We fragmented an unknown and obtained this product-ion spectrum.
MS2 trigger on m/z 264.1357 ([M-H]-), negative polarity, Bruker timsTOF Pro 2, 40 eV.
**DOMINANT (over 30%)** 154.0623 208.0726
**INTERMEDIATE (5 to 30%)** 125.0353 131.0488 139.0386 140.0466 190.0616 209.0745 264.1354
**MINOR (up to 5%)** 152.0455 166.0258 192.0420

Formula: C13H19N3O3
Groups: ester, amide, methoxy, pyrazole
Name: methyl 5-(3,3-dimethylcyclobutaneamido)-1-methyl-1H-pyrazole-3-carboxylate
Smiles: COC(=O)c1cc(NC(=O)C2CC(C)(C)C2)n(C)n1
